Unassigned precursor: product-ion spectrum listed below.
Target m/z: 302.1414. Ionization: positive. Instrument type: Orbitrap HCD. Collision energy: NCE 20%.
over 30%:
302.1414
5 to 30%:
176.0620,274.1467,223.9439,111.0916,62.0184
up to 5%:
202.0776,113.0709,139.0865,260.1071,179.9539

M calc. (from [M+H]+): 302.1414 - 1.0073 = 301.1341 Da
With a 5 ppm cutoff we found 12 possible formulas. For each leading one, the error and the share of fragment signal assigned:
C9H24ClN5O2S +0.7 ppm, 67%
C15H16FN5O +0.8 ppm, 78%
C8H24N5O3PS +1.2 ppm, 81%
C18H15N5 +4.6 ppm, 45%
Equal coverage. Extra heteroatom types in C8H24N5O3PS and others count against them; C15H16FN5O stands (+0.8 ppm, RDBE 10).
Assign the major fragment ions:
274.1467 C14H17FN5+, loss of carbon monoxide (CO)
202.0776 C11H9FN3+, loss of C4H8N2O
176.0620 C9H7FN3+, loss of C6H10N2O
139.0865 C7H11N2O+, loss of C8H6FN3
113.0709 C5H9N2O+, loss of C10H8FN3
111.0916 C6H11N2+, loss of C9H6FN3O
For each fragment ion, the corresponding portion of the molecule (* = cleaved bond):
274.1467 *CN(CCN*)C1CN(c2ncnc3ccc(F)cc23)C1
202.0776 *C1CN(c2ncnc3ccc(F)cc23)C1
139.0865 *CC(C*)N1CCNC(=O)C1
113.0709 *C(*)N1CCNC(=O)C1
It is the C15H16FN5O compound drawn as O=C1CN(C2CN(c3ncnc4ccc(F)cc34)C2)CCN1.
